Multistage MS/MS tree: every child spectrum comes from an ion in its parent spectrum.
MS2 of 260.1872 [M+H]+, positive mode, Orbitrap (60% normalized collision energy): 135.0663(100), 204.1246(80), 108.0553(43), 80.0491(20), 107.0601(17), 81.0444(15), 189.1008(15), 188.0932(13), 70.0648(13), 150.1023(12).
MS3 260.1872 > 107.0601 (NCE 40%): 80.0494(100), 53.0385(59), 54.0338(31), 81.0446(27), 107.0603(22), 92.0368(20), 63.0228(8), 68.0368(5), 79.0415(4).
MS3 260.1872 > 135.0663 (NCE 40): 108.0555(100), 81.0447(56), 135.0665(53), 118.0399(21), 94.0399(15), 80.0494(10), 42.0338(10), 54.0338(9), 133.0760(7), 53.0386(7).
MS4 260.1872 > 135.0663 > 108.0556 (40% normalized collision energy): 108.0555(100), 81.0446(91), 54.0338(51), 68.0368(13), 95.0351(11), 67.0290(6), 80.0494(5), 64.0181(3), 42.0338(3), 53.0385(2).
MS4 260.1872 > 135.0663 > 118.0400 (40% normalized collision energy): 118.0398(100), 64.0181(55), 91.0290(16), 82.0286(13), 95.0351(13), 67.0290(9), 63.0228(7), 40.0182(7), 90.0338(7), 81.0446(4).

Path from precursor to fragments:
C14H22N5+ -(C8H15N3)-> C6H7N2+
Q: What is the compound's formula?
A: C14H21N5
Q: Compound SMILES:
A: n1cc(Nc2ccnc(C(C)C)n2)cn1C(C)(C)C
